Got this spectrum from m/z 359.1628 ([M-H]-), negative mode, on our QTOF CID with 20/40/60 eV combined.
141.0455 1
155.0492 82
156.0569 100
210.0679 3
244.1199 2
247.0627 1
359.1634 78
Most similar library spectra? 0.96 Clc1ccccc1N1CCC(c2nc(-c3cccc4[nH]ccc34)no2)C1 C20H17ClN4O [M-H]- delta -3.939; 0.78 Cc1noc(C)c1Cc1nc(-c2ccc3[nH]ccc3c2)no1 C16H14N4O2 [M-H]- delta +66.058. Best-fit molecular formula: C20H20N6O. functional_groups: benzene ring, indole. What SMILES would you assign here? c1cc(-c2noc(C3CCc4nnn(C5CCC5)c4C3)n2)c2cc[nH]c2c1.
